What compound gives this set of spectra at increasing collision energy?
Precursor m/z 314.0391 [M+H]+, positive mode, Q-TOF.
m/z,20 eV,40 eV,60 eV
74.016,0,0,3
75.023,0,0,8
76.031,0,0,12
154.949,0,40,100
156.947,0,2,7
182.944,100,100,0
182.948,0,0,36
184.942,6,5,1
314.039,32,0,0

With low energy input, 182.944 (C7H4BrO+) is the prominent product ion; with high energy input, 154.949 (C6H4Br+) is.
Q: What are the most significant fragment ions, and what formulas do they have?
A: 182.944 C7H4BrO+, 154.949 C6H4Br+, 76.031 C6H4+
Q: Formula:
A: C13H16BrNO3
Q: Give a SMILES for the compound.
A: COC1CN(C(=O)c2ccccc2Br)CC1OC
